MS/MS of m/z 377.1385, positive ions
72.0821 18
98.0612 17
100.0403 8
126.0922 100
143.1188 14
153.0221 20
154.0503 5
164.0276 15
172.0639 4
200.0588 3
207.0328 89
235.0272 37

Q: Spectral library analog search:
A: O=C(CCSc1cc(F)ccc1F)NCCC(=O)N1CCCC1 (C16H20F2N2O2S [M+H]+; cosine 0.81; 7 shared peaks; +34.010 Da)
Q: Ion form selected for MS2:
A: [M+H]+
Q: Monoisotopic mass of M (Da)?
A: 376.1302
Q: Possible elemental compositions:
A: C18H21ClN4O3 (+2.7 ppm), C16H23ClF2N4S (+3.2 ppm), C12H19F2N8O2P (-6.5 ppm), C15H20F3N4O2P (+9.6 ppm); 128 CHNOPSFCl formulas within 10 ppm
Q: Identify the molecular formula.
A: C18H21ClN4O3
Q: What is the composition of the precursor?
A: C18H22ClN4O3+
Q: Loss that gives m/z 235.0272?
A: C7H14N2O
Q: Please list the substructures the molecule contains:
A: amide; benzene ring; pyrrolidine; aryl chloride
Q: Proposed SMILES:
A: c1cc(-c2noc(CCC(=O)NCCC(=O)N3CCCC3)n2)ccc1Cl
Q: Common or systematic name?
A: 3-[3-(4-chlorophenyl)-1,2,4-oxadiazol-5-yl]-N-[3-oxo-3-(pyrrolidin-1-yl)propyl]propanamide
Q: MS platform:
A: Bruker timsTOF Pro 2
Q: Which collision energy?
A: 40 eV
Q: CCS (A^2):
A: 182.2
